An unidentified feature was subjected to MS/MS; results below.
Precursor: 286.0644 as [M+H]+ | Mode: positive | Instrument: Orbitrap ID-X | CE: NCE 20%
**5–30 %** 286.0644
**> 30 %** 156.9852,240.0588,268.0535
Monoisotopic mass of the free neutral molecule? 285.0568
Fragment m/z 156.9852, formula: C7H3ClFO+
Losses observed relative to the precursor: H2O (water) to 268.0535, CH2O2 (formic acid (or H2O + CO)) to 240.0588
What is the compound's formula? C13H13ClFNO3
Functional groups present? carboxylic acid, amide, benzene ring, piperidine, aryl fluoride, aryl chloride
Predicted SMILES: O=C(O)C1CCCN(C(=O)c2c(F)cccc2Cl)C1
